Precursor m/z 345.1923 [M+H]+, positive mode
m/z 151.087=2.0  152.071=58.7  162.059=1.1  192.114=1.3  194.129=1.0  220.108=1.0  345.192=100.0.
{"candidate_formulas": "C17H32Cl2F2 (+0.3 ppm), C18H24N4O3 (+0.5 ppm), C13H25ClN8O (+3.0 ppm), C15H31ClF2N2S (-4.2 ppm), C16H29N2O4P (-4.3 ppm); 22 CHNOPSFCl formulas within 5 ppm", "formula": "C18H24N4O3", "precursor_ion": "C18H25N4O3+", "fragments": "152.071 C8H10NO2+", "smiles": "COc1ccnc(N2CCN(C(=O)c3c(C)noc3C(C)C)CC2)c1", "instrument": "Orbitrap ID-X", "collision_energy": "NCE 20%"}
